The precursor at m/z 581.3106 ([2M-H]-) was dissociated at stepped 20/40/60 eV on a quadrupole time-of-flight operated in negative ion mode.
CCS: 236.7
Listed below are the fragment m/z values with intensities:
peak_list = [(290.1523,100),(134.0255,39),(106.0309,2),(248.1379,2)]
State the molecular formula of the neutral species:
C15H21N3O3
Major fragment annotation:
290.1523 C15H20N3O3-, 134.0255 C7H4NO2-
Note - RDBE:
7
Deduced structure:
CC(=O)NCC1CCCCN1C(=O)Cc1ccc(O)cn1
